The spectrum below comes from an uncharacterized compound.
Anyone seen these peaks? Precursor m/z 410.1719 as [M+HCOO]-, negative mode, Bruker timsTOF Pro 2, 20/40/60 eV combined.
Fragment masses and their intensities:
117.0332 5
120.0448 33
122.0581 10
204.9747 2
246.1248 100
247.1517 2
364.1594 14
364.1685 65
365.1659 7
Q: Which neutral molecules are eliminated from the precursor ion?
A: CH2O2 (formic acid from the adduct) to 364.1685
Q: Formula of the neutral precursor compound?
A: C21H23N3O3
Q: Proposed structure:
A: NC(=O)c1ccc(CNC(=O)C2CCCN2C(=O)Cc2ccccc2)cc1
